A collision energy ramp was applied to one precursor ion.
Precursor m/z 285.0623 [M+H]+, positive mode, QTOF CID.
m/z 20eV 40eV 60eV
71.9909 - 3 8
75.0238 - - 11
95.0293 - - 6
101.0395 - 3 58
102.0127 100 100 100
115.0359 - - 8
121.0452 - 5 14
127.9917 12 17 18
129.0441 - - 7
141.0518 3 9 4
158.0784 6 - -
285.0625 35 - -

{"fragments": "127.9917 C3H2N3OS+, 121.0452 C8H6F+, 102.0127 C2H4N3S+", "formula": "C11H10F2N4OS", "smiles": "O=C(NCCc1cc(F)cc(F)c1)Nc1cnns1"}
